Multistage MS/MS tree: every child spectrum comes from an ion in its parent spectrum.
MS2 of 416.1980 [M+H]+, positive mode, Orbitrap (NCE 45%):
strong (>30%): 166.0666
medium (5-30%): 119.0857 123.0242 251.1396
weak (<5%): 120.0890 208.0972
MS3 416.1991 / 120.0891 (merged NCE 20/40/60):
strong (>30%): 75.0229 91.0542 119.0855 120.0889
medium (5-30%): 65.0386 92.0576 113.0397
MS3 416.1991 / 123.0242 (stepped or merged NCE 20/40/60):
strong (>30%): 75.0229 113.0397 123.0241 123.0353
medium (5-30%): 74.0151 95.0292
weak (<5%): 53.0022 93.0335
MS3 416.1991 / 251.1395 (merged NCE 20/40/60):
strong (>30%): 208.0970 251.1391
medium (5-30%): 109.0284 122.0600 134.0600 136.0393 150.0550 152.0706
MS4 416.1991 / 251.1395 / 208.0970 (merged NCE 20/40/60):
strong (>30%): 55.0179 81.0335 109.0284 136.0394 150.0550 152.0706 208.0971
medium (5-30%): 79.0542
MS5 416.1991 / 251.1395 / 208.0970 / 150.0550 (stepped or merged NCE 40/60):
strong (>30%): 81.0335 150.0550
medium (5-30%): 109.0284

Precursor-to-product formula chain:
C22H27FN3O4+, minus C15H23N3O3 gives C7H4FO+
C22H27FN3O4+, minus C9H8FNO gives C13H19N2O3+, minus C2H5N gives C11H14NO3+, minus C3H6O gives C8H8NO2+
Anyone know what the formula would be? C22H26FN3O4
What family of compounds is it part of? Organoheterocyclic compounds > Diazinanes > Piperazines
Structure, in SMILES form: O=C(NCCN1CCN(c2cccc3c2OCC(CO)O3)CC1)c1ccc(F)cc1
Substance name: Flesinoxan
